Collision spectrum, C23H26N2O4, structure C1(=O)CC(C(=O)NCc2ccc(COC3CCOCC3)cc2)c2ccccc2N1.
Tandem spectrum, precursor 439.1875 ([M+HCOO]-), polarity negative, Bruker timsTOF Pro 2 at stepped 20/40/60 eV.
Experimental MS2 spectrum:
- large (30-100%): 146.061 393.183
- medium (5-30%): 128.048 128.054 144.045
Ion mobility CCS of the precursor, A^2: 203.4
